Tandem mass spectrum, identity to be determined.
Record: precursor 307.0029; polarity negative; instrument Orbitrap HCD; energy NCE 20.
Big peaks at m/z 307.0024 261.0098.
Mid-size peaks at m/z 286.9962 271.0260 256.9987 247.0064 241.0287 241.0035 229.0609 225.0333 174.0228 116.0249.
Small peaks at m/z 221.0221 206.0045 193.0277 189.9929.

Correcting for [M-H]-, the parent compound comes out at 307.0029 + 1.0073 = 308.0102 Da.
Considering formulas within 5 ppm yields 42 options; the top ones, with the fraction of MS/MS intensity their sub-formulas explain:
C11H6FN4O4P -2.9 ppm, 75%
C12H6ClFN4O3 -3.5 ppm, 97%
C6H14Cl2N4O4S -3.6 ppm, 65%
Evidence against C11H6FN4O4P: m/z 271.0260 is matched only by C12H4FN4O3- from C12H6ClFN4O3.
The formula C12H6ClFN4O3 best accounts for the observed fragments, at -3.5 ppm and RDBE 11.
So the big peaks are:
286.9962 C12H4ClN4O3-, loss of hydrogen fluoride (FH)
271.0260 C12H4FN4O3-, loss of hydrogen chloride (ClH)
261.0098 C12H5ClFN3O-, loss of a nitro radical (NO2)
256.9987 C12H4ClN3O2-, loss of FHNO
241.0287 C12H4FN3O2-, loss of ClHNO
225.0333 C12H4FN3O-, loss of ClHNO2
116.0249 C6H2N3-, loss of C6H3ClFNO3
Match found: C12H6ClFN4O3 / O=[N+]([O-])c1c(Nc2cc(F)cc(Cl)c2)ccc2nonc12
Classification: Organoheterocyclic compounds > Benzoxadiazoles
